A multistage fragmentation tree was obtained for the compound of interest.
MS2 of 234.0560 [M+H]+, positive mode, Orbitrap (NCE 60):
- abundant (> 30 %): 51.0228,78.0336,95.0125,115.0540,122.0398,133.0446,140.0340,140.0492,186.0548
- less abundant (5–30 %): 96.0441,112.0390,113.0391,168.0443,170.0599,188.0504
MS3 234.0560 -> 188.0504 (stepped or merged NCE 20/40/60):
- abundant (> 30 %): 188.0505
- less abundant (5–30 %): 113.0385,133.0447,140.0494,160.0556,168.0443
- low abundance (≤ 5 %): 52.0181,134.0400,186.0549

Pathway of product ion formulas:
C12H9FNO3+ -(CH2O2)-> C11H7FNO+
{"formula": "C12H8FNO3", "smiles": "O=C(O)c1ccc(=O)n(-c2ccccc2F)c1", "name": "1-(2-fluorophenyl)-6-oxo-1,6-dihydropyridine-3-carboxylic acid"}
